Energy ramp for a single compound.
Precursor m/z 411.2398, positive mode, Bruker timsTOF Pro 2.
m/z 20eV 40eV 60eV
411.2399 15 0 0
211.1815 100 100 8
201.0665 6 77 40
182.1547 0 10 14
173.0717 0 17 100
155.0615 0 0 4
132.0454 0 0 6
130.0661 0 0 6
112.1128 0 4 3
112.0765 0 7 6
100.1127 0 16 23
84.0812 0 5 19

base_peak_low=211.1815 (C12H23N2O+); base_peak_high=173.0717 (C10H9N2O+)
Q: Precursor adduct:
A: [M+H]+
Q: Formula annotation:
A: C23H30N4O3
Q: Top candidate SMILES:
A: O=C(CCc1nc2ccccc2c(=O)[nH]1)N1CCC(C(=O)N2CCCCCC2)CC1
